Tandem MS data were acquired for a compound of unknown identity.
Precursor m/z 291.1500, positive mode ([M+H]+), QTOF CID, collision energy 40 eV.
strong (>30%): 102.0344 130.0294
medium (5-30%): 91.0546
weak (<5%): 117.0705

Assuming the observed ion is [M+H]+, M is 291.1500 - 1.0073 = 290.1427 Da.
Mass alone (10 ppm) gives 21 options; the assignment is C19H18N2O, error +2.8 ppm, RDBE 12.
Main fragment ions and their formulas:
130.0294 C8H4NO+, loss of C11H15N
117.0705 C9H9+, loss of C10H10N2O
102.0344 C7H4N+, loss of C12H15NO
91.0546 C7H7+, loss of C12H12N2O; benzyl/tropylium
Substructure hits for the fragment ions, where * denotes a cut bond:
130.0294 *C(=O)c1ccc(C#N)cc1
117.0705 *CC(*)Cc1ccccc1
102.0344 *c1ccc(C#N)cc1
91.0546 *Cc1ccccc1
The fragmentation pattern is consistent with N#Cc1ccc(C(=O)N2CCCC2Cc2ccccc2)cc1, formula C19H18N2O.
